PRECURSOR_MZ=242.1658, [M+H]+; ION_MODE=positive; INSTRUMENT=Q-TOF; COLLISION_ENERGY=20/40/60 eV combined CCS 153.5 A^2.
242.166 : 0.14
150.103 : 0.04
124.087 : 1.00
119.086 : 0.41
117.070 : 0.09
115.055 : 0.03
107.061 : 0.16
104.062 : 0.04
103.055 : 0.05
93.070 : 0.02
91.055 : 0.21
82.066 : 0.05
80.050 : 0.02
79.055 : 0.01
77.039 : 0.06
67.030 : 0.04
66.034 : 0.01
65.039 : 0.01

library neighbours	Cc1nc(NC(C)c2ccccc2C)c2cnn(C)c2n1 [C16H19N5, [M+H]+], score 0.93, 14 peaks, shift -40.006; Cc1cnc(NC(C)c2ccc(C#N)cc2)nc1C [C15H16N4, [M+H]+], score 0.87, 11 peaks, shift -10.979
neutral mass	241.1579
candidate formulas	C15H19N3 (+2.6 ppm), C14H24ClN (-5.0 ppm), C9H21F2N3O2 (-6.9 ppm); 4 CHNOPSFCl formulas within 10 ppm
formula	C15H19N3
diagnostic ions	91.055 = benzyl/tropylium; 77.039 = phenyl
smiles	Cc1cc(C)nc(NC(C)c2ccccc2C)n1
name	4,6-dimethyl-N-[1-(2-methylphenyl)ethyl]pyrimidin-2-amine
